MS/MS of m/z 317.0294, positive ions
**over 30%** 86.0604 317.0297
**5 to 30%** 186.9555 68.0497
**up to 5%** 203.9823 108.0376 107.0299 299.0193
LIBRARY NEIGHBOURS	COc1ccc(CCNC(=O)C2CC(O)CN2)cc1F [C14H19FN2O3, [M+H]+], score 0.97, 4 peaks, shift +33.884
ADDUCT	[M+H]+
FORMULA	C12H14BrFN2O2
FRAGMENTS	203.9823 C7H8BrFN+, 186.9555 C7H5BrF+, 86.0604 C4H8NO+, 68.0497 C4H6N+
SMILES	O=C(NCc1cc(F)ccc1Br)C1CC(O)CN1
INSTRUMENT	Bruker timsTOF Pro 2
COLLISION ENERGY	stepped 20/40/60 eV
CCS	164.1
